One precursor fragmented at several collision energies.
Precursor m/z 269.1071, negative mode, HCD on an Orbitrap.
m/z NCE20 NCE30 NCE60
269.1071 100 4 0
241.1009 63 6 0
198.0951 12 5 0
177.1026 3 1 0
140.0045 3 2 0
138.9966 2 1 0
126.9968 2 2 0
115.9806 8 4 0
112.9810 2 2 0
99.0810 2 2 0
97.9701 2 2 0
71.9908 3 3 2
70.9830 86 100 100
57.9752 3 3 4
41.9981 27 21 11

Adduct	[M-H]-
Fragments	41.9981 CNO-
Formula	C11H18N4O2S
Smiles	CC(C)CC1COCCN1C(=O)Nc1cnns1
